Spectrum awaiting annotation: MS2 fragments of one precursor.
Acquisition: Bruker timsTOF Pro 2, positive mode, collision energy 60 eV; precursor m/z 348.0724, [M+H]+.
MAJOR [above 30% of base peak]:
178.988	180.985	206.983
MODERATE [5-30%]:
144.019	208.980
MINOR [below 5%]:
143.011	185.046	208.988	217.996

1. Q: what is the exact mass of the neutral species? 347.0648
2. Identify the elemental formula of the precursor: C14H14ClF3N3O2+
3. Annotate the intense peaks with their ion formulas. 206.983 C8H3ClF3O+; 178.988 C7H3ClF3+
4. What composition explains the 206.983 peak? C8H3ClF3O+
5. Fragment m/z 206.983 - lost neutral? C6H11N3O
6. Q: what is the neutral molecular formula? C14H13ClF3N3O2
7. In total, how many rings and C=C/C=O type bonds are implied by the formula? 8
8. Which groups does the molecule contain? amide, methoxy, benzene ring, pyrazole, trifluoromethyl, aryl chloride
9. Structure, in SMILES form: COCCn1cc(NC(=O)c2cc(Cl)cc(C(F)(F)F)c2)cn1
